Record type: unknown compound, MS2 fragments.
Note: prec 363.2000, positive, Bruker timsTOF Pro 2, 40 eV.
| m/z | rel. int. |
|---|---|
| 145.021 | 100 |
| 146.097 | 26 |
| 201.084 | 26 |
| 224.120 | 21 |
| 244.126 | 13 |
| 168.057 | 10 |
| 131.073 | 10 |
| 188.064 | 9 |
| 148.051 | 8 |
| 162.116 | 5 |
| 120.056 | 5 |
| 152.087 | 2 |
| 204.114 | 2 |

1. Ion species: [M+H]+
2. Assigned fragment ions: 224.120 C11H15FN3O+, 201.084 C9H11F2N2O+, 145.021 C5H3F2N2O+
3. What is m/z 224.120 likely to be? C11H15FN3O+
4. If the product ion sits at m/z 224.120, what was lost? C8H10FN
5. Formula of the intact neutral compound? C19H24F2N4O
6. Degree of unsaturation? 9
7. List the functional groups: amide; aniline nitrogen; benzene ring; pyrazole
8. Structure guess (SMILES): CC(C)Cn1ncc(C(=O)N2CCN(C)c3ccccc3C2)c1C(F)F
